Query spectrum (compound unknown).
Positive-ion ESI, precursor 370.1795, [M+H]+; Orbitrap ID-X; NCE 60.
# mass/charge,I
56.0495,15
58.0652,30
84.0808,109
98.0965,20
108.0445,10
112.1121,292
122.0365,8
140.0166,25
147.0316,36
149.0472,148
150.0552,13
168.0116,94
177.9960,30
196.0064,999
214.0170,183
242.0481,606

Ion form [M+H]+; neutral M computed as 370.1795 - 1.0073 = 369.1722.
Filtering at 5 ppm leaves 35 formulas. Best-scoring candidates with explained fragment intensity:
C17H27N3O4S 0.0 ppm, 100%
C15H29F2N3OS2 +0.6 ppm, 86%
C15H21F2N7O2 -0.7 ppm, 60%
C10H21F6N7O +2.8 ppm, 57%
m/z 149.0472 -> C8H7NO2+ (from C17H27N3O4S); no match within C15H29F2N3OS2.
C17H27N3O4S explains the most fragment signal, so it is taken as the formula (0.0 ppm, 6 rings plus double bonds).
Explaining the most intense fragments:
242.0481 C10H12NO4S+, loss of C7H16N2
214.0170 C8H8NO4S+, loss of C9H20N2
196.0064 C8H6NO3S+, loss of C9H22N2O
168.0116 C7H6NO2S+, loss of C10H22N2O2
149.0472 C8H7NO2+, loss of C9H21N2O2S
147.0316 C8H5NO2+, loss of C9H23N2O2S
112.1121 C7H14N+, loss of C10H14N2O4S
84.0808 C5H10N+, loss of C12H18N2O4S
58.0652 C3H8N+, loss of C14H20N2O4S
Identified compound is amisulpride; C17H27N3O4S; CCN1CCCC1CNC(=O)c1cc(S(=O)(=O)CC)c(N)cc1OC
